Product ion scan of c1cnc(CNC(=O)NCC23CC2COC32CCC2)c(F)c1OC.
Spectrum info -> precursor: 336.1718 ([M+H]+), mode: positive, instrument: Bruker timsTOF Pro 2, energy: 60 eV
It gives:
77.040/2
78.035/12
83.030/6
91.055/6
92.050/3
106.029/14
110.041/6 (C6H5FN+)
112.056/4 (C6H7FN+)
120.045/3
128.051/10 (C6H7FNO+)
140.051/100 (C7H7FNO+)
157.078/2 (C7H10FN2O+)
158.062/2
